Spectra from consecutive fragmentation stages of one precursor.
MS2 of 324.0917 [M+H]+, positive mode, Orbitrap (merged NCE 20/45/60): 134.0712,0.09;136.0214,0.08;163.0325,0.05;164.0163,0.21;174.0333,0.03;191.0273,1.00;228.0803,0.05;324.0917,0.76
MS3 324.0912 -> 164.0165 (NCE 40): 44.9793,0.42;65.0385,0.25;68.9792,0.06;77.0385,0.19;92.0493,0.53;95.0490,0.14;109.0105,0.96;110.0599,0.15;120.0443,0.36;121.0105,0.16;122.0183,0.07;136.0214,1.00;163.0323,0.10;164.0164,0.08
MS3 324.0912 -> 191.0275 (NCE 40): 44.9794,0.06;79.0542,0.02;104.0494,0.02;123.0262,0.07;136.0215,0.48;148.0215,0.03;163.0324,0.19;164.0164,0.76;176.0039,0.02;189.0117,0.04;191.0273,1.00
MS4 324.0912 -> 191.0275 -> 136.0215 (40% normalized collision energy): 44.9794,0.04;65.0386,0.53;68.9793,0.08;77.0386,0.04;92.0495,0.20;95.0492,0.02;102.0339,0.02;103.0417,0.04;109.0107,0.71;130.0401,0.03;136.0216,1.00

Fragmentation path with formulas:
C16H14N5OS+ -(C7H7N3)-> C9H7N2OS+ -(C2HNO)-> C7H6NS+
- Suggest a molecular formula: C16H13N5OS
- Compound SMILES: Cc1cn2nc(C(=O)Nc3nc4c(C)cccc4s3)ccc2n1
